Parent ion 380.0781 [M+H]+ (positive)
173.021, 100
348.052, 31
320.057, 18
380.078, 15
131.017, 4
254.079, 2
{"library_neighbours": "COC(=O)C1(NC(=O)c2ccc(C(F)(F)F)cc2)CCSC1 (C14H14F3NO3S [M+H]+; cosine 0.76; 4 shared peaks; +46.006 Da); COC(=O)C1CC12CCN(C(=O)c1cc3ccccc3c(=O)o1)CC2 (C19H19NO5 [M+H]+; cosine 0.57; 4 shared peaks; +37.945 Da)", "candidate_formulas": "C15H16F3NO5S (+1.8 ppm), C12H21Cl2F2N3O2S (+2.3 ppm), C11H24ClFN3O2PS2 (-3.1 ppm), C19H6FN9 (-5.8 ppm), C17H15ClFN3O4 (-7.1 ppm); 145 CHNOPSFCl formulas within 10 ppm", "formula": "C15H16F3NO5S", "neutral_losses": "CH4O (methanol) to 348.052", "smiles": "COC(=O)C1(NC(=O)c2ccc(C(F)(F)F)cc2)CCS(=O)(=O)CC1", "instrument": "Bruker timsTOF Pro 2", "collision_energy": "20 eV", "ccs": "194.8"}
